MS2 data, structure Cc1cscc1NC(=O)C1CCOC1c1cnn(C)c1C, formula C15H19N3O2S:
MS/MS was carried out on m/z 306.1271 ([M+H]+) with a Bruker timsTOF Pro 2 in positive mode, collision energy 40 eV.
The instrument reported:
109.0767 287
112.0224 999
114.0379 459
137.1077 243
140.0175 887
149.1083 512
167.1189 522
174.0384 245
CCS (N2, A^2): 176.6
